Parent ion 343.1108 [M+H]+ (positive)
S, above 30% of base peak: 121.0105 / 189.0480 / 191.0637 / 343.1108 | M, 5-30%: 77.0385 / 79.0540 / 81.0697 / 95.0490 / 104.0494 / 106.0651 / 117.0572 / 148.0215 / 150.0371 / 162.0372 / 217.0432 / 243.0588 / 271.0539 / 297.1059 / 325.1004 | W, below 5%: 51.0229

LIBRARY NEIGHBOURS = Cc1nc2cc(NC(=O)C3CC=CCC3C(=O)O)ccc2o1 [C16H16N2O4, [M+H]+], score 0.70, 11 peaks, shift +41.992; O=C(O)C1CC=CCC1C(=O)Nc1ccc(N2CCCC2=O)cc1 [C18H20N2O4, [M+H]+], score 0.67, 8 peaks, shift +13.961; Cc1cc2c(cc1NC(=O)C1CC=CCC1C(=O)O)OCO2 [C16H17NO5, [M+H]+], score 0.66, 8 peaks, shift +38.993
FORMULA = C18H18N2O3S
FRAGMENTS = 325.1004 C18H17N2O2S+, 243.0588 C13H11N2OS+, 191.0637 C10H11N2S+, 189.0480 C10H9N2S+, 79.0540 C6H7+
SMILES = Cc1nc(-c2ccc(NC(=O)C3CC=CCC3C(=O)O)cc2)cs1
INSTRUMENT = Orbitrap ID-X, MSn scans merged into one pseudo-MS2
COLLISION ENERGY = NCE 20/40/45/60 merged
